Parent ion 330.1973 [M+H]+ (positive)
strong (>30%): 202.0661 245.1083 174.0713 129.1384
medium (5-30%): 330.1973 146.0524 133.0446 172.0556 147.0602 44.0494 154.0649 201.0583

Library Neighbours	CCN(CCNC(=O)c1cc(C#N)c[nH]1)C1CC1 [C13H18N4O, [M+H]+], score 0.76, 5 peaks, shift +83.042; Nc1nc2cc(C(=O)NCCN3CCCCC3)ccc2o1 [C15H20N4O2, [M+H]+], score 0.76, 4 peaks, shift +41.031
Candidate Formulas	C19H24FN3O (-1.0 ppm), C22H23N3 (+2.5 ppm), C21H28ClN (-3.1 ppm), C12H21F2N9 (+3.7 ppm), C14H27N5O2S (+4.5 ppm); 11 CHNOPSFCl formulas within 5 ppm
Formula	C19H24FN3O
Name	2-[1-(4-FLUOROPHENYL)-1H-PYRROL-2-YL]-1-(4-PROPYLPIPERAZIN-1-YL)ETHAN-1-ONE
Smiles	CCCN1CCN(C(=O)Cc2cccn2-c2ccc(F)cc2)CC1
Instrument	Orbitrap ID-X, MSn scans merged into one pseudo-MS2
Collision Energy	merged NCE 20/30/40/60
